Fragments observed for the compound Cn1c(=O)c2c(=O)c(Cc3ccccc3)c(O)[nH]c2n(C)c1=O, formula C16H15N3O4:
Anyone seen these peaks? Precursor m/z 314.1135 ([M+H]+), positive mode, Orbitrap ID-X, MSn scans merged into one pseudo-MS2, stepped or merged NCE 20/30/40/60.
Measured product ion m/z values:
**strong** 179.045,236.067 [C10H10N3O4+]
**medium** 52.018,55.018,80.013,82.029,98.024,161.034,314.114 [C16H16N3O4+]
**weak** 68.997,83.025,105.045,106.029,197.056
